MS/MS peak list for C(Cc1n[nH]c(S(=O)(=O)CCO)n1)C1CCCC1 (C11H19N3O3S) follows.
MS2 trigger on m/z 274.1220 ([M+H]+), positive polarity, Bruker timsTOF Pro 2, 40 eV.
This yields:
strong (>30%): 166.134 81.071 79.055
medium (5-30%): 256.112 214.065 200.050 194.076 164.119 130.007 124.087 122.097 110.072 107.086 105.070 96.057 95.086 91.055 83.048 82.041 77.039
CCS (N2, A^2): 168.5
